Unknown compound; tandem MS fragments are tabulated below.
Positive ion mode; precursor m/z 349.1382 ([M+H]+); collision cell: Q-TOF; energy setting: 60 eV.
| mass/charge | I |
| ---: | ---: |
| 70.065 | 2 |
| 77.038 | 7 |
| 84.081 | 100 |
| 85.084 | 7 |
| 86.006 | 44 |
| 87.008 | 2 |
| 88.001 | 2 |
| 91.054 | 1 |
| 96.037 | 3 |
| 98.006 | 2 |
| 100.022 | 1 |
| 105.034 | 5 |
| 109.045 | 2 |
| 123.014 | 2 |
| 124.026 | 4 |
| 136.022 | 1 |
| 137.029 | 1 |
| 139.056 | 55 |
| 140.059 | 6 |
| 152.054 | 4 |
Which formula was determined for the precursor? C18H22FN2O2S+. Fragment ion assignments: 139.056 C8H8FO+; 105.034 C7H5O+; 86.006 C3H4NS+; 84.081 C5H10N+; 77.038 C6H5+. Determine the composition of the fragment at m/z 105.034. C7H5O+. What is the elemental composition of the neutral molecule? C18H21FN2O2S. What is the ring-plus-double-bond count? 9. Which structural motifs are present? amide, methoxy, benzene ring, piperidine, thiazole, aryl fluoride. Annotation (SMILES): COc1ccc(CCC(=O)N2CCCCC2c2nccs2)cc1F.
